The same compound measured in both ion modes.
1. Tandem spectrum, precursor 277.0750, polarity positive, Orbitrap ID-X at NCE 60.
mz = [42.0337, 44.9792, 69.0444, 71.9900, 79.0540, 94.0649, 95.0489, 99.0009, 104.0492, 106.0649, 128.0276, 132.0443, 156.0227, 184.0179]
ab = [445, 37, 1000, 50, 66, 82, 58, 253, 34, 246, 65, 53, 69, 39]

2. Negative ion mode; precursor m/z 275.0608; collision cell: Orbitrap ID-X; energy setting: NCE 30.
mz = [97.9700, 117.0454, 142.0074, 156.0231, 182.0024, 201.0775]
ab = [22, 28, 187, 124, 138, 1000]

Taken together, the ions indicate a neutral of 276.0677 from 277.0750 as [M+H]+; 276.0681 from 275.0608 as [M-H]-.
Question: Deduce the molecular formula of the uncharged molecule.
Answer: C12H12N4O2S
Question: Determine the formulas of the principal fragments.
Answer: from the [M-H]- precursor, 182.0024 C6H4N3O2S-; 156.0231 C5H6N3OS-; 142.0074 C4H4N3OS-
Question: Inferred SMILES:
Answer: Cc1n[nH]c(SCC(=O)Nc2ccccc2)nc1=O
Question: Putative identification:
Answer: 2-[(5-hydroxy-6-methyl-1,2,4-triazin-3-yl)sulfanyl]-N-phenylacetamide
